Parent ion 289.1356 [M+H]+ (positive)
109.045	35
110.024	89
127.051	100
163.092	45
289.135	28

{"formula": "C16H17FN2O2", "fragments": "163.092 C11H12F+; 127.051 C5H7N2O2+; 110.024 C5H4NO2+", "smiles": "C1CC(NC(=O)c2ncoc2C)CC1c1cccc(F)c1", "instrument": "Bruker timsTOF Pro 2", "collision_energy": "20 eV", "ccs": "160.5"}
